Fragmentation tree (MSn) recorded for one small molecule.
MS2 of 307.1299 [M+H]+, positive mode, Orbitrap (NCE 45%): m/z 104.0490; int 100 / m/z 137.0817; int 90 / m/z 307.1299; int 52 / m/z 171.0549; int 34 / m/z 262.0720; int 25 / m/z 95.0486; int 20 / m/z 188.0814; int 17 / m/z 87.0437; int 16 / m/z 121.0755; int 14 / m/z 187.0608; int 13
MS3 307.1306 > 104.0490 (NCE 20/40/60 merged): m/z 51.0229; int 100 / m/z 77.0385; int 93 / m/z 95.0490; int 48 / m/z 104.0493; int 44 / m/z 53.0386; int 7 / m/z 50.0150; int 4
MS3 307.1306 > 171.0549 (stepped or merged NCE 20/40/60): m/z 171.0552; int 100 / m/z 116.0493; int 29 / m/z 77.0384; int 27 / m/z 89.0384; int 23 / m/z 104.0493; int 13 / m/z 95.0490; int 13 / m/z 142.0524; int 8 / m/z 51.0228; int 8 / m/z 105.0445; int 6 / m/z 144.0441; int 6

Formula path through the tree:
C16H15N6O+ -(C6H8N4)-> C10H7N2O+
Question: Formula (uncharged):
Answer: C16H14N6O
Question: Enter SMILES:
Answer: CCc1nn(-c2cc(Oc3ccccc3)ncn2)c(N)c1C#N
